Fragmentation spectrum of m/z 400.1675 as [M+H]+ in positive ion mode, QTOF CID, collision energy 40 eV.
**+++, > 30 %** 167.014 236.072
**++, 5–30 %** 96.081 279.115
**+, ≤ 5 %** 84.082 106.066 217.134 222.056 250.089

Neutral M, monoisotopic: 399.1594
Neutral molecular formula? C21H22FN3O4
Predicted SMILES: O=C(CN1CCC(NC(=O)c2ccc(C(=O)O)cc2F)CC1)Nc1ccccc1
Structure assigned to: 3-fluoro-4-({1-[(phenylcarbamoyl)methyl]piperidin-4-yl}carbamoyl)benzoic acid
